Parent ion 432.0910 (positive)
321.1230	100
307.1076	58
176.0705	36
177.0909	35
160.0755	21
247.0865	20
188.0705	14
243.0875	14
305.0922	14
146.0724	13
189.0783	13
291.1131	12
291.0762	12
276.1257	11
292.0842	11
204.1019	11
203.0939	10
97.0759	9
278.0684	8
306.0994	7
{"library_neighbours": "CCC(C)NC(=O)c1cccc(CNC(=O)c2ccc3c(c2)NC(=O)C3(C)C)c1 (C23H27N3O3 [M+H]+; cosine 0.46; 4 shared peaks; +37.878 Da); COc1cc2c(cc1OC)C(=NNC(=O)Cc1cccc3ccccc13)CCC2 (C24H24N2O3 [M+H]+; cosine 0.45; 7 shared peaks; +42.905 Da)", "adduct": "[M+H]+", "neutral_mass": "431.0845", "formula": "C20H22BrN3O3", "precursor_ion": "C20H23BrN3O3+", "fragments": "321.1230 C19H17N2O3+; 307.1076 C18H15N2O3+; 176.0705 C10H10NO2+", "smiles": "CNC(=O)N1N=C(c2ccc(Br)cc2)c2cc(OC)c(OC)cc2CC1C", "instrument": "Orbitrap ID-X", "collision_energy": "NCE 60"}
